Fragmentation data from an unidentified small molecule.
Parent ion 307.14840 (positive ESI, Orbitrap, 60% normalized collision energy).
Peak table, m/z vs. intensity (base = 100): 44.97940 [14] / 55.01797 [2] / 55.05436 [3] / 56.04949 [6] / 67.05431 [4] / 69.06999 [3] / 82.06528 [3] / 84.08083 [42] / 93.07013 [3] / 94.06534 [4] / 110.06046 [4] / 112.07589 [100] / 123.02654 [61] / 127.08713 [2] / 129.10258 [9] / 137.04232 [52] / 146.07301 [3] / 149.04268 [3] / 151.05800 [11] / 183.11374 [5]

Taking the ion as [M+H]+, the neutral mass is 307.14840 - 1.0073 = 306.1411 Da.
Candidates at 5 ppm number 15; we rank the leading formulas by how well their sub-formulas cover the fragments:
C16H22N2O2S +3.0 ppm, 100%
C13H23FN2O3S -0.7 ppm, 98%
C9H22N8S2 +0.8 ppm, 63%
C11H17F3N6O -1.5 ppm, 56%
Top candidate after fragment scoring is C16H22N2O2S at +3.0 ppm with RDBE 7.
Formulas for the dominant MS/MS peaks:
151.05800 C9H11S+, loss of C7H12N2O2
137.04232 C8H9S+, loss of C8H14N2O2
129.10258 C6H13N2O+, loss of C10H10OS
123.02654 C7H7S+, loss of C9H16N2O2
112.07589 C6H10NO+, loss of C10H13NOS
84.08083 C5H10N+, loss of C11H13NO2S; tetrahydropyridinium (piperidine type)
44.97940 CHS+, loss of C15H22N2O2
Substructures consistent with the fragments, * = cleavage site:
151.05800 *CCSc1ccc(C)cc1
137.04232 *CSc1ccc(C)cc1
129.10258 *N1CCC(C(N)=O)CC1
123.02654 *Sc1ccc(C)cc1
Match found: C16H22N2O2S / Cc1ccc(SCCC(=O)N2CCC(C(N)=O)CC2)cc1
